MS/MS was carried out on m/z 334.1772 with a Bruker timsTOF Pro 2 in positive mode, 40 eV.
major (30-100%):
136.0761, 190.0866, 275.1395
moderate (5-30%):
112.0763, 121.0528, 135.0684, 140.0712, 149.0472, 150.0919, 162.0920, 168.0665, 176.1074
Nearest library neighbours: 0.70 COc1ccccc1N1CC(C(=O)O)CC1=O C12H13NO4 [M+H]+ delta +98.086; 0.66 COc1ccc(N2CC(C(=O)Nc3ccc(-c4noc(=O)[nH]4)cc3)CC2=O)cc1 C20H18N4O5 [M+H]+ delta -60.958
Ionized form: [M+H]+
Uncharged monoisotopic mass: 333.1689
Which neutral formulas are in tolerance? C10H23N9O2S (+1.1 ppm), C17H23N3O4 (+3.2 ppm), C15H25F2N3OS (+3.9 ppm); 33 CHNOPSFCl formulas within 10 ppm
Based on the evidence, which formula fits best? C17H23N3O4
Which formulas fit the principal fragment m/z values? 275.1395 C15H19N2O3+, 190.0866 C11H12NO2+, 176.1074 C11H14NO+, 162.0920 C10H12NO+, 150.0919 C9H12NO+, 149.0472 C8H7NO2+, 136.0761 C8H10NO+, 112.0763 C6H10NO+
The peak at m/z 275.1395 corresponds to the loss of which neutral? C2H5NO
Substructure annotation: amide, lactam, methoxy, benzene ring
Write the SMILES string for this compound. CCN(CC(=O)NC)C(=O)C1CC(=O)N(c2ccc(OC)cc2)C1
